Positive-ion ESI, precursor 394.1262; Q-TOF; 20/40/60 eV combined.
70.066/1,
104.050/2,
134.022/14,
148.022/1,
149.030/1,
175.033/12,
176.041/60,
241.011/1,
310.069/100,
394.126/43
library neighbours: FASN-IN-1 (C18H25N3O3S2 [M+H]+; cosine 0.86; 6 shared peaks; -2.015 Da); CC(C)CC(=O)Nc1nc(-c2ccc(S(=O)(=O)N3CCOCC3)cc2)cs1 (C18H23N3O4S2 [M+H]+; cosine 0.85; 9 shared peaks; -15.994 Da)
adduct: [M+H]+
candidate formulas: C18H23N3O3S2 (+2.1 ppm), C16H25FNO5PS (+3.6 ppm), C10H19F4N7O3S (-4.3 ppm); 141 CHNOPSFCl formulas within 10 ppm
formula: C18H23N3O3S2
fragments: 310.069 C13H16N3O2S2+; 176.041 C9H8N2S+; 175.033 C9H7N2S+
name: N-{4-[4-(pyrrolidine-1-sulfonyl)phenyl]-1,3-thiazol-2-yl}pentanamide
smiles: CCCCC(=O)Nc1nc(-c2ccc(S(=O)(=O)N3CCCC3)cc2)cs1
